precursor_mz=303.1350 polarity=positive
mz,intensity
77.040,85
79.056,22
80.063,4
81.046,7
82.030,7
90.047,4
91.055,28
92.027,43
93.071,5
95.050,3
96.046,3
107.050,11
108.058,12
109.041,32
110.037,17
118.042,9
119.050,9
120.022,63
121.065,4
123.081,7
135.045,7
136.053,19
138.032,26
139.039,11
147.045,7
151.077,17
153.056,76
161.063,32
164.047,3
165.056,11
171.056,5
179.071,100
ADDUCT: [M+H]+
CANDIDATE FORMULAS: C9H24ClN4O3P (+0.9 ppm), C14H23O5P (-1.9 ppm), C14H23FN2S2 (-3.1 ppm), C16H18N2O4 (+3.5 ppm), C11H19ClN6O2 (+6.4 ppm); 40 CHNOPSFCl formulas within 10 ppm
FORMULA: C16H18N2O4
PRECURSOR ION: C16H19N2O4+
FRAGMENTS: 179.071 C10H11O3+; 153.056 C8H9O3+; 120.022 C7H4O2+; 92.027 C6H4O+; 77.040 C6H5+
DIAGNOSTIC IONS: 91.055 = benzyl/tropylium; 77.040 = phenyl
SMILES: O1CCOc2c(OC)cc(CNc3ccc(OC)nc3)cc21
INSTRUMENT: Bruker timsTOF Pro 2
COLLISION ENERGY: 60 eV
